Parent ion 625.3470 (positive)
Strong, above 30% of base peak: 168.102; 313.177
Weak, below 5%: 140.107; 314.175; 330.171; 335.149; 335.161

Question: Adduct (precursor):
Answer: [2M+H]+
Question: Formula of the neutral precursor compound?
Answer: C15H24N2O5
Question: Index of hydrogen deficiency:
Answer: 5
Question: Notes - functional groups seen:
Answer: carboxylic acid, amide, lactam, morpholine
Question: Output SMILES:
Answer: O=C(O)CC1COCCN1C(=O)CN1CCCCCCC1=O
Question: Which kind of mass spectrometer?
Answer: Bruker timsTOF Pro 2
Question: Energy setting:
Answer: 40 eV
Question: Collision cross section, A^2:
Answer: 250.5
